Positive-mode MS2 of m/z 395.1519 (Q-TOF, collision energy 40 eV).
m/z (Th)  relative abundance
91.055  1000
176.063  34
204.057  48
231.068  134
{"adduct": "[M+H]+", "candidate_formulas": "C23H23ClN2O2 (-0.5 ppm), C12H22N6O9 (-0.5 ppm), C21H19FN4O3 (+1.3 ppm), C12H22F4N4O6 (-7.4 ppm), C12H23ClN8O5 (-8.6 ppm); 142 CHNOPSFCl formulas within 10 ppm", "formula": "C21H19FN4O3", "fragments": "231.068 C11H8FN4O+, 91.055 C7H7+", "rdbe": "14", "smiles": "O=c1c2cnn(-c3ccc(F)cc3)c2ncn1CC(O)COCc1ccccc1"}
